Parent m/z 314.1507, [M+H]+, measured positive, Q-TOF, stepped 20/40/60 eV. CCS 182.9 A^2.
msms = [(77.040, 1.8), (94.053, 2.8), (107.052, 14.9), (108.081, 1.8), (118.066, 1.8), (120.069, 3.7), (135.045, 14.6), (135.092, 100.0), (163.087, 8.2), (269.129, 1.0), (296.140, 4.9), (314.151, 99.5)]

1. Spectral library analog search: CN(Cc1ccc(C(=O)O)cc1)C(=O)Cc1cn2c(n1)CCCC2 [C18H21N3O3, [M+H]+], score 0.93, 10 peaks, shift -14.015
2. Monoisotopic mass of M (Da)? 313.1426
3. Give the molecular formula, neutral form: C17H19N3O3
4. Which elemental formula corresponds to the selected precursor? C17H20N3O3+
5. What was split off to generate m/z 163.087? C8H9NO2
6. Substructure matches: carboxylic acid; amide; benzene ring; imidazole
7. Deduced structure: O=C(Cc1cn2c(n1)CCCC2)NCc1ccc(C(=O)O)cc1
